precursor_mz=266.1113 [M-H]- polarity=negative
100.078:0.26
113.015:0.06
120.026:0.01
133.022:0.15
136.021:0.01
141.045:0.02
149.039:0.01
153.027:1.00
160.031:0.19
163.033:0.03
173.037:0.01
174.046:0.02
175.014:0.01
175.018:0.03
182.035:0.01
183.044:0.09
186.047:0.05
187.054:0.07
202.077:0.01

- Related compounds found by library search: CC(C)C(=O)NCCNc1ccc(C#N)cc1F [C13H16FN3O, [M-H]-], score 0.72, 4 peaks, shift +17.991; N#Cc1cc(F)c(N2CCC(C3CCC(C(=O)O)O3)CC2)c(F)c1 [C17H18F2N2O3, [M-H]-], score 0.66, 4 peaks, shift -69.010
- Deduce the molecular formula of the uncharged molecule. C13H15F2N3O
- Which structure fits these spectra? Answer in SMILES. CCCNC(=O)CCNc1c(F)cc(C#N)cc1F
- Instrument: Bruker timsTOF Pro 2
- Which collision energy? 40 eV
- CCS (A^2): 158.5
